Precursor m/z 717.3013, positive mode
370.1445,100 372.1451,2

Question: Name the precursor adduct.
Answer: [2M+Na]+
Question: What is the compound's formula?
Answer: C19H25NO3S
Question: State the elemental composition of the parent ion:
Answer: C38H50N2NaO6S2+
Question: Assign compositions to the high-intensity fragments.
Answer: 370.1445 C19H25NNaO3S+
Question: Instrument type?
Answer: Bruker timsTOF Pro 2
Question: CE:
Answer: 60 eV
Question: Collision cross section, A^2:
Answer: 250.2
